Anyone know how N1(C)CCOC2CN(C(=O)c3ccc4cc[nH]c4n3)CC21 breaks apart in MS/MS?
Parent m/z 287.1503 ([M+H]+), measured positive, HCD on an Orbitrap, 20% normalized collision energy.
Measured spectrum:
58.0650 (47, C3H8N+), 76.0756 (123, C3H10NO+), 126.0912 (105, C7H12NO+), 135.0551 (48, C7H7N2O+), 145.0397 (60, C8H5N2O+), 163.0500 (868), 212.0819 (165, C12H10N3O+), 287.1501 (999, C15H19N4O2+)
